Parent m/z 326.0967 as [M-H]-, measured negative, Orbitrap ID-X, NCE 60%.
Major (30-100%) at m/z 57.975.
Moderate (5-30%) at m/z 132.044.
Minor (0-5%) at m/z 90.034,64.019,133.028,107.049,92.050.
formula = C17H17N3O2S
smiles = CC1=C(C(=O)Nc2ccccc2)C(c2ccc(C)o2)NC(=S)N1
